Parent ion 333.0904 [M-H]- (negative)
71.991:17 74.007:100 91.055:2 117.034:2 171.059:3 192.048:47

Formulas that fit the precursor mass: C10H19N6O3PS (-0.1 ppm), C8H17ClF2N6O4 (+2.7 ppm), C16H18N2O4S (-3.1 ppm); 43 CHNOPSFCl formulas within 5 ppm. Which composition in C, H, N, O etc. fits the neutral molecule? C16H18N2O4S. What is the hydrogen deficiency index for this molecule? 9. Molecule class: Organic acids and derivatives > Carboxylic acids and derivatives > Amino acids, peptides, and analogues. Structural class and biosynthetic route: Amino acids and Peptides > β-lactams. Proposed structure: CC1(C)SC2C(NC(=O)Cc3ccccc3)C(=O)N2C1C(=O)O. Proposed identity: penicillin g. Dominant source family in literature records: Trichocomaceae. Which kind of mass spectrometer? Orbitrap ID-X, MSn scans merged into one pseudo-MS2. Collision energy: merged NCE 15/20/40/60.
